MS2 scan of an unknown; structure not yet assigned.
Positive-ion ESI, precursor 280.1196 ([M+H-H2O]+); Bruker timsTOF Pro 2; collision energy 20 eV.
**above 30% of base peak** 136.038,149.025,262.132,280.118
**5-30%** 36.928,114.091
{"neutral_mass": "297.1226", "precursor_ion": "C15H14N5O+", "fragments": "136.038 C5H4N4O+", "formula": "C15H15N5O2", "rdbe": "11", "groups": "alcohol, benzene ring, pyrazole, pyrimidine", "smiles": "O=c1[nH]c(NC2(CO)CC2)nc2c1cnn2-c1ccccc1"}
